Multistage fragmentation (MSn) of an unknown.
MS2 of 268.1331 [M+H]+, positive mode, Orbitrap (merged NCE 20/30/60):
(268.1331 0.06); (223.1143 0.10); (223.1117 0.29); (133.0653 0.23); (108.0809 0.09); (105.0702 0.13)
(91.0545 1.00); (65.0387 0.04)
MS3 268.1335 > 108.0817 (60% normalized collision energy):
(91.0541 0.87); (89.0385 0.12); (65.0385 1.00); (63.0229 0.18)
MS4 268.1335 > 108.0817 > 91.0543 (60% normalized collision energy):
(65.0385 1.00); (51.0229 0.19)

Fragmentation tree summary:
C17H18NO2+ -(C10H8O2)-> C7H10N+ -(H3N)-> C7H7+
FORMULA: C17H17NO2
SMILES: C1COc2ccccc2C1C(=O)NCc1ccccc1
